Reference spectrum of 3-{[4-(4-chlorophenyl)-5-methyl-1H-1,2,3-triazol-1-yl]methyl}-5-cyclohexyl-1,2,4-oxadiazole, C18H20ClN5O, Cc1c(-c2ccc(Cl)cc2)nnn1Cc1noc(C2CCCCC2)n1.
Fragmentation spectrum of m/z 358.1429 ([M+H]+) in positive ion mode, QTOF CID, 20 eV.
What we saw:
Masse 358.144 Int. 100
Masse 248.071 Int. 57
Masse 206.049 Int. 41
Masse 164.027 Int. 38
Masse 194.049 Int. 8
Masse 231.044 Int. 7
Masse 165.103 Int. 4
CCS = 190.3
